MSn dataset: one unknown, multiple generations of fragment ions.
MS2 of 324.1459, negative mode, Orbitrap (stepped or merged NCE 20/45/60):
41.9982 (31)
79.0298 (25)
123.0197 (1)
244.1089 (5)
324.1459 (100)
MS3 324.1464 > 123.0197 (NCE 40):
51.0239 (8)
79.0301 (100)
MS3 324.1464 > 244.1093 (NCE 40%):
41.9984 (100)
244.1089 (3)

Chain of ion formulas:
C17H18N5O2- -(C4H4N2)-> C13H14N3O2-
Ion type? [M-H]-
Which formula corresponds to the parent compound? C17H19N5O2
Structure, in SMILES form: NC(=O)c1ccc(N2CCCCC2)c(NC(=O)c2ccnnc2)c1
